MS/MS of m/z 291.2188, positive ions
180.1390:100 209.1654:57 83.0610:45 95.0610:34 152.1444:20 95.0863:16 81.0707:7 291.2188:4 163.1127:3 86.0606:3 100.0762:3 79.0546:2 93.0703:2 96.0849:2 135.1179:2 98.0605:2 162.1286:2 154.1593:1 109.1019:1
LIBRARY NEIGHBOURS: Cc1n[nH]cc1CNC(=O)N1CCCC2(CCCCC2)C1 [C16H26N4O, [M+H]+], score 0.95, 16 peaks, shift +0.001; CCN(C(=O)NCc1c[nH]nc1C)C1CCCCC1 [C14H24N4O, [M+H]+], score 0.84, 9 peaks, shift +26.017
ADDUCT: [M+H]+
NEUTRAL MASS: 290.2107
FORMULA: C16H26N4O
PRECURSOR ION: C16H27N4O+
FRAGMENTS: 209.1654 C12H21N2O+; 180.1390 C11H18NO+; 152.1444 C10H18N+; 95.0610 C5H7N2+; 83.0610 C4H7N2+
SMILES: C1CCCC2(C1)CCCN(C(=O)NCc1cnn(C)c1)C2
INSTRUMENT: Bruker timsTOF Pro 2
COLLISION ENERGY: stepped 20/40/60 eV
